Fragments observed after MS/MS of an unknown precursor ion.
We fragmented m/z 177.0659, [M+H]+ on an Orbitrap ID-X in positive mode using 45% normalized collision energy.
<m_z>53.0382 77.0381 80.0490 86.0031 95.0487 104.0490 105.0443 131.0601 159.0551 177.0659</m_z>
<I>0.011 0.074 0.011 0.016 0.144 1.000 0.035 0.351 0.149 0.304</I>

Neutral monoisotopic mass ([M+H]+): 177.0659 - 1.0073 = 176.0586 Da
Formula: C9H8N2O2 | error +0.3 ppm | RDBE 7 | only hit within 5 ppm
Fragment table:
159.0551 C9H7N2O+, loss of water (H2O)
131.0601 C8H7N2+, loss of formic acid (or H2O + CO) (CH2O2)
77.0381 C6H5+, loss of C3H4N2O2; phenyl
Product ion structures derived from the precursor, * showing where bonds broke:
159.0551 *C(=O)c1cc(C)cc2cn[nH]c12
131.0601 *c1cc(C)cc2cn[nH]c12
Result: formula C9H8N2O2, SMILES Cc1cc(C(=O)O)c2[nH]ncc2c1
